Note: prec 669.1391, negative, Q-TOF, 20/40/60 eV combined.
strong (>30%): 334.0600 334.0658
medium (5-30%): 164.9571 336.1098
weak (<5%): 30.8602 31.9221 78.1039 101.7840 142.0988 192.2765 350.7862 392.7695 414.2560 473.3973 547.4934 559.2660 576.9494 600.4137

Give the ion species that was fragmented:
[2M-H]-
Assigned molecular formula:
C17H15ClFNO3
Substructures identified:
carboxylic acid; amide; benzene ring; aryl fluoride; aryl chloride
Common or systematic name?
(2R)-2-[2-(2-chloro-6-fluorophenyl)acetamido]-3-phenylpropanoic acid
Annotation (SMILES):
O=C(Cc1c(F)cccc1Cl)NC(Cc1ccccc1)C(=O)O
